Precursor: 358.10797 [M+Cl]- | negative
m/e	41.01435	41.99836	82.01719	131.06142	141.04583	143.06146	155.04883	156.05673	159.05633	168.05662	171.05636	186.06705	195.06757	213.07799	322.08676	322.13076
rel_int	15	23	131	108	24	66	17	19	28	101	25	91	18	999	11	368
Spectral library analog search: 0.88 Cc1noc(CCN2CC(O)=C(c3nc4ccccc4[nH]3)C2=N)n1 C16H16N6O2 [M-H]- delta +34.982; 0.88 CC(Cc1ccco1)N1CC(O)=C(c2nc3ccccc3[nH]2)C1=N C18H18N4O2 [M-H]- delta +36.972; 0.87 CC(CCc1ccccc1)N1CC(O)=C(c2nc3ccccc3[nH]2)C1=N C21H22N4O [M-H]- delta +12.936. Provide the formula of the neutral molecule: C17H17N5O2. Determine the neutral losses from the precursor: ClH (hydrogen chloride) to 322.13076. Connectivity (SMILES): Cc1noc(C)c1CN1CC(O)=C(c2nc3ccccc3[nH]2)C1=N. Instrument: Orbitrap ID-X, MSn scans merged into one pseudo-MS2. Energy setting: NCE 15/20/40/60 merged.
